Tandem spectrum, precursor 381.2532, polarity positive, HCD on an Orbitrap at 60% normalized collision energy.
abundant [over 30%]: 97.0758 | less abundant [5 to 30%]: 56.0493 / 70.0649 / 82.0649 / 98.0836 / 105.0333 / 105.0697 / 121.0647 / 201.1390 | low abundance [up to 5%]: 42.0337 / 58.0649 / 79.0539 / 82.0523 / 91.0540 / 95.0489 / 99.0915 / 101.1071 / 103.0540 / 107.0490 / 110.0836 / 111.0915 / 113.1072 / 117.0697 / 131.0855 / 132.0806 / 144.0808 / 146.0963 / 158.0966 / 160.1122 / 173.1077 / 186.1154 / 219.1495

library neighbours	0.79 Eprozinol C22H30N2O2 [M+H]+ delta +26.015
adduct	[M+H]+
formula	C24H32N2O2
precursor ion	C24H33N2O2+
diagnostic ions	105.0333 = benzoyl; 91.0540 = benzyl/tropylium
class	Organooxygen compounds / Carbonyl compounds
smiles	CCOC(CN1CCN(CC(C)C(=O)c2ccccc2)CC1)c1ccccc1
name	Eprazinone
